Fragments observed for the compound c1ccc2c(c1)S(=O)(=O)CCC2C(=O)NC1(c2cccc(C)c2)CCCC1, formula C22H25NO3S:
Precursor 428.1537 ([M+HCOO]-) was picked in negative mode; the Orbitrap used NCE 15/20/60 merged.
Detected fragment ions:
#	peak_mz	intensity	label
1	44.998	38
2	63.962	16	O2S-
3	117.071	22	C9H9-
4	181.032	100	C9H9O2S-
5	382.148	60	C22H24NO3S-
